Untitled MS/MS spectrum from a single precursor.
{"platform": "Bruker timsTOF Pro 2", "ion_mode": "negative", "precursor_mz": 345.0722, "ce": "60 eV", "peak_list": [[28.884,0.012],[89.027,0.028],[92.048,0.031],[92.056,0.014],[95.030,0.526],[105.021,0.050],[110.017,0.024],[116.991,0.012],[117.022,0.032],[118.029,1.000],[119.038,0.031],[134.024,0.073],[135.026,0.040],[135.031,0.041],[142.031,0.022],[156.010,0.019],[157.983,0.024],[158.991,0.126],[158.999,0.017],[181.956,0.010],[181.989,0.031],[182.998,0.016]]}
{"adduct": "[M-H]-", "precursor_ion": "C17H14FN2O3S-", "fragments": "119.038 C7H5NO-; 118.029 C7H4NO-; 117.022 C7H3NO-; 95.030 C6H4F-", "formula": "C17H15FN2O3S", "groups": "amide; nitrile; benzene ring; aryl fluoride", "smiles": "CC(C)(C#N)C(=O)Nc1ccc(S(=O)(=O)c2ccc(F)cc2)cc1"}
